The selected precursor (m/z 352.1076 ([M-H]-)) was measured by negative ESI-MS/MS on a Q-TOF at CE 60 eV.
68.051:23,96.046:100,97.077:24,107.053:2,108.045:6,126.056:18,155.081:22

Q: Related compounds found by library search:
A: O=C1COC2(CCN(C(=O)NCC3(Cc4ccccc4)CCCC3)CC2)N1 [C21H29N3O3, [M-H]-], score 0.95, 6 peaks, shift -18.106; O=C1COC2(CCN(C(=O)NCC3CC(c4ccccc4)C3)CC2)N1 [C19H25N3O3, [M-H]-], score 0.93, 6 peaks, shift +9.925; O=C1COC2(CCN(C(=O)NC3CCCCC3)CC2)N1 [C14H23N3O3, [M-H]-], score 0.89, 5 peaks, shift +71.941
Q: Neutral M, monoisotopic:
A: 353.1142
Q: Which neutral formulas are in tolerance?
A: C16H26Cl2FNS (+0.5 ppm), C16H20ClN3O4 (+1.8 ppm), C13H21ClF5NO2 (-9.1 ppm); 82 CHNOPSFCl formulas within 10 ppm
Q: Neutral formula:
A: C16H20ClN3O4
Q: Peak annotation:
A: 97.077 C5H9N2-; 96.046 C5H6NO-; 68.051 C4H6N-
Q: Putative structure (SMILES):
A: COc1ccc(Cl)cc1CNC(=O)N1CCC2(CC1)NC(=O)CO2
